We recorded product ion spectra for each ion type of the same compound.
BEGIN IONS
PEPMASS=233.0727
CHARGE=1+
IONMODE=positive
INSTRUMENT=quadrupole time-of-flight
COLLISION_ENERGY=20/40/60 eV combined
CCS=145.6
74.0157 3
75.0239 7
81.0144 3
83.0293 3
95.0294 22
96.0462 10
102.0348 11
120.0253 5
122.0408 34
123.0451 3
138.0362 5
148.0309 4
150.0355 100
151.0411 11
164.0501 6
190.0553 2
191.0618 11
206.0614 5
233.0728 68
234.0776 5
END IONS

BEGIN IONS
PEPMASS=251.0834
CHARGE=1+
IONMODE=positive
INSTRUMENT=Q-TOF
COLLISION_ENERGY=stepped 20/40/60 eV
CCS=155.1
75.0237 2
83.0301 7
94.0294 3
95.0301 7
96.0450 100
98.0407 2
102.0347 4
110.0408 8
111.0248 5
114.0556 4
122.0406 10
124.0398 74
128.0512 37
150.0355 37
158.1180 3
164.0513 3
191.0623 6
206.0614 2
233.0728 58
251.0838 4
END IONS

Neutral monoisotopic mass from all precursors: 250.0760 from 233.0727 as [M+H-H2O]+; 250.0761 from 251.0834 as [M+H]+.
Elemental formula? C12H11FN2O3
Major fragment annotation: from the [M+H]+ precursor, 233.0728 C12H10FN2O2+, 150.0355 C8H5FNO+, 128.0512 C6H7FNO+, 124.0398 C6H6NO2+, 122.0406 C7H5FN+
Suggested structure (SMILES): Cc1cc(CC(=O)Nc2cc(F)ccc2O)no1
Name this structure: N-(5-fluoro-2-hydroxyphenyl)-2-(5-methyl-1,2-oxazol-3-yl)acetamide
